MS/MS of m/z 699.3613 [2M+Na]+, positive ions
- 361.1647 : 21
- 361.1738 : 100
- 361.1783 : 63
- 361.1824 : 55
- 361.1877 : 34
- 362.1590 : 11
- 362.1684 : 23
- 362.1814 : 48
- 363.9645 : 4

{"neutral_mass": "338.1855", "formula": "C18H22N6O", "fragments": "361.1738 C18H22N6NaO+", "instrument": "Bruker timsTOF Pro 2", "collision_energy": "20/40/60 eV combined", "ccs": "286.8"}
